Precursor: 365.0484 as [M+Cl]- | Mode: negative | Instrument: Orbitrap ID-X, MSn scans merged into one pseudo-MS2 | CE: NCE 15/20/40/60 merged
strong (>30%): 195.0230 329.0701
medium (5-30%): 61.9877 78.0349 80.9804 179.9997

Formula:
C15H14N4O3S
Product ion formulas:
329.0701 C15H13N4O3S-, 195.0230 C8H7N2O2S-, 78.0349 C5H4N-
Losses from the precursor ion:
ClH (hydrogen chloride) to 329.0701
Deduced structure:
Cn1c(=O)c2cc(C(=O)NCc3cccnc3)sc2n(C)c1=O
